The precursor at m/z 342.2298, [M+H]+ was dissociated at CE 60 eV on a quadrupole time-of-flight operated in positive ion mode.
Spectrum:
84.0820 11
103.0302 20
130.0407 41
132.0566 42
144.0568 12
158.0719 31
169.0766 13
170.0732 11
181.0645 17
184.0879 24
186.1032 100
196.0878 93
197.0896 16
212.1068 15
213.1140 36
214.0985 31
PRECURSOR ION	C19H28N5O+
FORMULA	C19H27N5O
GROUPS	amide, tertiary amine, aniline nitrogen, nitrile, pyridine, piperidine, pyrrolidine
SMILES	N#Cc1ccc(N2CCC(C(=O)NCCCN3CCCC3)CC2)cn1
